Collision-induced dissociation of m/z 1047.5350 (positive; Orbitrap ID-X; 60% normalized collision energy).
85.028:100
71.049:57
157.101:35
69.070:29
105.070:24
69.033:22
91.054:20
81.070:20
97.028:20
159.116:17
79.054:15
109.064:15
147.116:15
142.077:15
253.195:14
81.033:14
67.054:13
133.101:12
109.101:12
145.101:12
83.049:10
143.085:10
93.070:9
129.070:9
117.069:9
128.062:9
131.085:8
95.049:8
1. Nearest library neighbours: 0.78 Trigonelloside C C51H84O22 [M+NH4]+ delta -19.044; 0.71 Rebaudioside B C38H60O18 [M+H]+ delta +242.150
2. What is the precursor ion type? [M+H-H2O]+
3. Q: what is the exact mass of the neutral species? 1064.5403
4. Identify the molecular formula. C51H84O23
5. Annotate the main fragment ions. 97.028 C5H5O2+, 85.028 C4H5O2+, 71.049 C4H7O+, 69.070 C5H9+, 69.033 C4H5O+
6. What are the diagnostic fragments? 69.070 = prenyl cation
7. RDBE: 10
8. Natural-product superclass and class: Terpenoids / Steroids / Furostane steroids
9. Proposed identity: Protogracillin
10. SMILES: CC(CCC1(O)OC2CC3C4CC=C5CC(OC6OC(CO)C(O)C(OC7OC(CO)C(O)C(O)C7O)C6OC6OC(C)C(O)C(O)C6O)CCC5(C)C4CCC3(C)C2C1C)COC1OC(CO)C(O)C(O)C1O
